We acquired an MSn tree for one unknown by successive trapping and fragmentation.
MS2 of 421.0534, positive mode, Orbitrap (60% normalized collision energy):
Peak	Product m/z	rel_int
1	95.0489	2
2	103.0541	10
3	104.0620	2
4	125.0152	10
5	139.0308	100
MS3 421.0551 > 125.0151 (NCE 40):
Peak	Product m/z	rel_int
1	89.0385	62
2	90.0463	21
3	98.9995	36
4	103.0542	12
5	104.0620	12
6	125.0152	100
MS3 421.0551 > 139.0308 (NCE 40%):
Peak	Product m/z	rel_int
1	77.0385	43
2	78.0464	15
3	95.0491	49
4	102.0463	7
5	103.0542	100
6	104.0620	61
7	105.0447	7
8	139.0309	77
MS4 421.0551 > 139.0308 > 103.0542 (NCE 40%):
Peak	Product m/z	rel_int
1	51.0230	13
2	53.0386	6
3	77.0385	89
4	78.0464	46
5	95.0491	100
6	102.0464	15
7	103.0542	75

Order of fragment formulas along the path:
C20H19Cl2N2O2S+ -(C13H13ClN2O2S)-> C7H6Cl+
C20H19Cl2N2O2S+ -(C12H11ClN2O2S)-> C8H8Cl+ -(ClH)-> C8H7+
Q: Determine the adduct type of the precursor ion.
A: [M+H]+
Q: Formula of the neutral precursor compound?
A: C20H18Cl2N2O2S
Q: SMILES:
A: Cc1cc(Cl)ccc1CN(Cc1ccc(Cl)cc1)Cc1ccc([N+](=O)[O-])s1
